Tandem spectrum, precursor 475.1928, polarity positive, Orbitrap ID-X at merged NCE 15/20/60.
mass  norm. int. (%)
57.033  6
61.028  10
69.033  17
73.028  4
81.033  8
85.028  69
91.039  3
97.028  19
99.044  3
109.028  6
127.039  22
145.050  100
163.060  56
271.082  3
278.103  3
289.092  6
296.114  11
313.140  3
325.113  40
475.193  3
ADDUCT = [M+NH4]+
FORMULA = C20H27NO11
CLASS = Carbohydrates and carbohydrate conjugates
NP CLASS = Amino acids and Peptides; Amino acid glycosides
SMILES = N#CC(OC1OC(COC2OC(CO)C(O)C(O)C2O)C(O)C(O)C1O)c1ccccc1
MAIN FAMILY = Rosaceae
